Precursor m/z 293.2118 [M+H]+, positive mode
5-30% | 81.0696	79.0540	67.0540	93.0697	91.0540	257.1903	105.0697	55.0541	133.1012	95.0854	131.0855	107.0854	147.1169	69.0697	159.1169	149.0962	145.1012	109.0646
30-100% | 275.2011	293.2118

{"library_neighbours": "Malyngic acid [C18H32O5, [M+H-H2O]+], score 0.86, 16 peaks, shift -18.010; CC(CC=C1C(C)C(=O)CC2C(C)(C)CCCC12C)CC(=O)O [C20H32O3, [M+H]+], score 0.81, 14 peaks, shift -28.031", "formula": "C18H28O3", "instrument": "Orbitrap ID-X", "collision_energy": "merged NCE 20/30/60"}
